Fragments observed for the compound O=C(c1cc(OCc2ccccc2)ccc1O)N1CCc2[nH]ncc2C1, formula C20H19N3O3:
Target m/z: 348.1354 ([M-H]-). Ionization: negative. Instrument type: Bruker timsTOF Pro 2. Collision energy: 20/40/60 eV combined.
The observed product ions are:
1) 120.057 ... 18
2) 120.061 ... 6
3) 136.017 ... 14
4) 146.027 ... 4
5) 151.030 ... 16
6) 162.017 ... 3
7) 163.027 ... 3
8) 240.076 ... 5
9) 240.080 ... 4
10) 257.081 ... 100
11) 258.073 ... 4
12) 258.079 ... 3
